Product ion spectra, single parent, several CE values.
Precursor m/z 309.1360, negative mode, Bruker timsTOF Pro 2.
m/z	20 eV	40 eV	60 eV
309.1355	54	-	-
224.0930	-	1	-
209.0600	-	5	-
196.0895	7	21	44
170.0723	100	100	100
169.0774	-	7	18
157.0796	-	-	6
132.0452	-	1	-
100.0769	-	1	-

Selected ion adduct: [M-H]-. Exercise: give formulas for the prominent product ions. 196.0895 C12H10N3-; 170.0723 C10H8N3-; 169.0774 C11H9N2-. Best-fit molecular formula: C17H18N4O2. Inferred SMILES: CC(C)N1C(=O)CC(Nc2ccnc(-c3ccccc3)n2)C1=O.
